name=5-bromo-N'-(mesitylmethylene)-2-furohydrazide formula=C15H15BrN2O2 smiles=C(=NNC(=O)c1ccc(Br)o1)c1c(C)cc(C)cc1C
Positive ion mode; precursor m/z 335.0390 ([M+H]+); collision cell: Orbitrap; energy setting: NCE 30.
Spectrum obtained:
119.085 6
131.073 80
146.096 100
159.939 24
172.923 25
189.102 10
189.950 75
214.945 39
255.113 2
335.040 14
